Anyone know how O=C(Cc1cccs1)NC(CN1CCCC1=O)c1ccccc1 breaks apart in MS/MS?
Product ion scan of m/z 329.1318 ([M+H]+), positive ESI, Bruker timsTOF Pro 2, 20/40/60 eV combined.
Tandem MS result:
strong (>30%): 188.1075 [C12H14NO+]
medium (5-30%): 91.0545 [C7H7+] 97.0108 [C5H5S+] 120.0811 [C8H10N+] 160.1123 [C11H14N+] 170.0967 [C12H12N+] 187.1233 [C12H15N2+] 329.1316 [C18H21N2O2S+]
weak (<5%): 69.0338 [C4H5O+] 103.0544 [C8H7+] 105.0702 [C8H9+] 130.0655 [C9H8N+] 131.0830 132.0817 [C9H10N+] 171.0869 205.1341 [C12H17N2O+]
Ion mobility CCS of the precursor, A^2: 174.5
